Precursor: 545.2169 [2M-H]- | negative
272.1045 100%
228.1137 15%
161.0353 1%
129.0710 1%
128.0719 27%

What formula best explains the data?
C14H15N3O3
Q: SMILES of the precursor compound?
O=C(O)C1CCCN(C(=O)c2c[nH]c3ncccc23)C1
Which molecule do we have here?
1-{1H-pyrrolo[2,3-b]pyridine-3-carbonyl}piperidine-3-carboxylic acid
Which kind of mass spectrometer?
Bruker timsTOF Pro 2
Energy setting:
40 eV
Collision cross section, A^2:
230.1
